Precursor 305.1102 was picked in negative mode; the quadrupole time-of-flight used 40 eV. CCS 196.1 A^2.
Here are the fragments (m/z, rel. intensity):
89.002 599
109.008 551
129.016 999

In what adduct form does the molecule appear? [M-H]-. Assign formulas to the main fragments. 129.016 C6H3F2O-, 89.002 C6HO-. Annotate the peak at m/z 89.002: C6HO-. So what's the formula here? C16H16F2N2O2. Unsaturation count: 9. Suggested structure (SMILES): Cc1c(NC(=O)c2c(F)ccc(O)c2F)cccc1N(C)C.
